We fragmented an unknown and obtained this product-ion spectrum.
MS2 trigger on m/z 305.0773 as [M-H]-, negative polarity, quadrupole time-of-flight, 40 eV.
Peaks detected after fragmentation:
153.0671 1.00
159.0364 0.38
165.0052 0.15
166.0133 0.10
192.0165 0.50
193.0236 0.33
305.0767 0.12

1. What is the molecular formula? C15H15FN2O2S
2. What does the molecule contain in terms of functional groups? amide; benzene ring; thiazole; aryl fluoride
3. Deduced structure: c1cc(F)ccc1-c1cnc(NC(=O)C2CCOC2C)s1
